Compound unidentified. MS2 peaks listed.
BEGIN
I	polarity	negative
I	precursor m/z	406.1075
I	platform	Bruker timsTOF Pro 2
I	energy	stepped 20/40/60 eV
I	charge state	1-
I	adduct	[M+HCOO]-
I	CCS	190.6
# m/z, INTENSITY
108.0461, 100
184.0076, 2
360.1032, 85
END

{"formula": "C17H19N3O4S", "smiles": "Cc1ncccc1OC1CCN(S(=O)(=O)c2cccc(C(N)=O)c2)C1"}
